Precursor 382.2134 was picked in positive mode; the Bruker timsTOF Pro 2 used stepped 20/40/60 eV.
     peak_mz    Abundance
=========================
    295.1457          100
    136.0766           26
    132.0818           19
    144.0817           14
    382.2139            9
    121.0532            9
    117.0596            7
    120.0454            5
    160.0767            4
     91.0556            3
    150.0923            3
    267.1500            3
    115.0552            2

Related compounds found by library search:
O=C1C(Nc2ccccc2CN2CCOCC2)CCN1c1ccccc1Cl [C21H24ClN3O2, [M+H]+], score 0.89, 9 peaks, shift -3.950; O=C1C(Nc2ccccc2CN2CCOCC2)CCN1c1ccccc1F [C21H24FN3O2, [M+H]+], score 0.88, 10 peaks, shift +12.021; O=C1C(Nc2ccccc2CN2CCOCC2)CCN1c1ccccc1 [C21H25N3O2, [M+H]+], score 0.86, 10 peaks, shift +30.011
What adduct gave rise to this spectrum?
[M+H]+
Molecular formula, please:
C22H27N3O3
Q: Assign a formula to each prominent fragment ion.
295.1457 C18H19N2O2+; 144.0817 C10H10N+; 136.0766 C8H10NO+; 132.0818 C9H10N+; 121.0532 C7H7NO+
RDB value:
11
Top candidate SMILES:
COc1ccccc1N1CCC(Nc2ccccc2CN2CCOCC2)C1=O
